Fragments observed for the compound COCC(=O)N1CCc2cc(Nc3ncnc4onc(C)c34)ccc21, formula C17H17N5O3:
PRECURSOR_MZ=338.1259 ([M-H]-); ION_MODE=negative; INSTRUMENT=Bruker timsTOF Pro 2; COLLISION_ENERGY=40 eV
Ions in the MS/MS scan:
strong (>30%): 264.089 [C14H10N5O-]
medium (5-30%): 237.078 [C13H9N4O-] 238.086 250.073 [C13H8N5O-] 266.104 [C14H12N5O-] 338.125 [C17H16N5O3-]
weak (<5%): 196.052 295.083 [C15H11N4O3-] 311.115 [C16H15N4O3-] 322.094 [C16H12N5O3-]
Ion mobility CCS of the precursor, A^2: 186.3
